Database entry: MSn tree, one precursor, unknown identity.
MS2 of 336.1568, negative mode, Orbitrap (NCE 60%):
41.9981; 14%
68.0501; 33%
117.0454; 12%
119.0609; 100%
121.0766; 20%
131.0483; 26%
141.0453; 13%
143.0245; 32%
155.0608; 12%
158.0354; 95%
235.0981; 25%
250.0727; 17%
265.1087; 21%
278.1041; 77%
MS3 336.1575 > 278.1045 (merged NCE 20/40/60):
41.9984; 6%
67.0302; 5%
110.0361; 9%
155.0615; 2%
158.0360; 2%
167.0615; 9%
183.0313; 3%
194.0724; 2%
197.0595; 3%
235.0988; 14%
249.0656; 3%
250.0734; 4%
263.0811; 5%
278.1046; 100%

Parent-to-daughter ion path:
C17H18N7O- -(C2H6N2)-> C15H12N5O-
Question: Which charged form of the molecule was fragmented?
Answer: [M-H]-
Question: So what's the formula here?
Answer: C17H19N7O
Question: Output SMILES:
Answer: n1nc(-c2cccc(NC(=O)c3cnc4n3CCCC4)c2)n(CC)n1
